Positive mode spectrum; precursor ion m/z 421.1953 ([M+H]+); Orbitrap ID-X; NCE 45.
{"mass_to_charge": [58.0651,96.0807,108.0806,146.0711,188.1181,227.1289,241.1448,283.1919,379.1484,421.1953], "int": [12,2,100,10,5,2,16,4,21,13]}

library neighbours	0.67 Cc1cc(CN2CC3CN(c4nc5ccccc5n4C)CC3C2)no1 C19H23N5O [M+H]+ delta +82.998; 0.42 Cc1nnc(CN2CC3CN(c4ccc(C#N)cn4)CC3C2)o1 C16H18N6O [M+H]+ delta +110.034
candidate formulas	C20H23F3N6O (-1.2 ppm), C16H32Cl2F2N4O2 (+2.3 ppm), C15H32ClF2N4O3P (+2.8 ppm), C22H26F2N2O4 (+4.7 ppm); 70 CHNOPSFCl formulas within 5 ppm
formula	C20H23F3N6O
neutral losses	C3H6 (propene) to 379.1484
groups	tertiary amine; benzene ring; pyrrolidine; imidazole; trifluoromethyl
smiles	CC(C)n1c(N2CC3CN(Cc4nnc(C(F)(F)F)o4)CC3C2)nc2ccccc21
